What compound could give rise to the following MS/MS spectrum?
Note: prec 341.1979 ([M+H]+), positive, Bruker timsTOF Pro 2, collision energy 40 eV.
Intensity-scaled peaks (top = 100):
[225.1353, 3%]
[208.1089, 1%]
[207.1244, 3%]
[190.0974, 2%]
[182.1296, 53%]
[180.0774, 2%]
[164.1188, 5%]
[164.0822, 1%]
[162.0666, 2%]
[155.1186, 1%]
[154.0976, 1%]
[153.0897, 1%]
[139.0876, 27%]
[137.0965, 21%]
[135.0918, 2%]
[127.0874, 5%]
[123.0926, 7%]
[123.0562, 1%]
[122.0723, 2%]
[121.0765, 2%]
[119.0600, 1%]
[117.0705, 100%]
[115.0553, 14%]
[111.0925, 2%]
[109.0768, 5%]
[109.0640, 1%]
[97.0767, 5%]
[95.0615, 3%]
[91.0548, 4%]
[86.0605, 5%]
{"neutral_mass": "340.1899", "precursor_ion": "C19H25N4O2+", "fragments": "182.1296 C9H16N3O+; 139.0876 C7H11N2O+; 117.0705 C9H9+", "diagnostic_ions": "91.0548 = benzyl/tropylium", "formula": "C19H24N4O2", "rdbe": "10", "groups": "urea, benzene ring, morpholine, pyrazole", "smiles": "CCn1cc(C2CN(C(=O)NC3CCc4ccccc43)CCO2)cn1"}
